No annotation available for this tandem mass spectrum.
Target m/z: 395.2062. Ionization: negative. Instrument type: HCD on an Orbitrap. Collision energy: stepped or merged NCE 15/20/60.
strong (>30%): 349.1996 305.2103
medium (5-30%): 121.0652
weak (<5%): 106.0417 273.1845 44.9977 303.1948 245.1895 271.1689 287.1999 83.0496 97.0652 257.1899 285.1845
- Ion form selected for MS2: [M+HCOO]-
- What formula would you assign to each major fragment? 349.1996 C20H29O5-; 305.2103 C19H29O3-; 121.0652 C8H9O-
- What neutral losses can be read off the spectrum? CH2O2 (formic acid from the adduct) to 349.1996
- Molecular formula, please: C20H30O5
- Structural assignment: CC1C2=CC(=O)OC2(O)CC2C1C(O)CC1C(C)(CO)CCCC21C
